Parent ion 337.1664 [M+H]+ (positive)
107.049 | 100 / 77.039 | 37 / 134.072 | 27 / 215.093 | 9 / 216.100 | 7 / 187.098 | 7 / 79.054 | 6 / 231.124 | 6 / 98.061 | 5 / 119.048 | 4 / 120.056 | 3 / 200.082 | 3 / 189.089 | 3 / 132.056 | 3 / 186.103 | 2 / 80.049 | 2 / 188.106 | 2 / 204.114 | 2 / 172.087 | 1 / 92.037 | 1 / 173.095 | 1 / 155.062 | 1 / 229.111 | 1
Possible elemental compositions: C19H20N4O2 (+1.5 ppm), C11H25ClN8S (-6.0 ppm), C15H26ClFN2O3 (-7.4 ppm), C17H30Cl2O2 (-9.4 ppm); 44 CHNOPSFCl formulas within 10 ppm
Suggest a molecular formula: C19H20N4O2
Proposed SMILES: CCc1cc(=O)[nH]c(-c2ccc(N(C)Cc3ccc(O)cc3)nc2)n1
Which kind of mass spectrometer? Bruker timsTOF Pro 2
Energy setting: 60 eV
CCS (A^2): 186.3
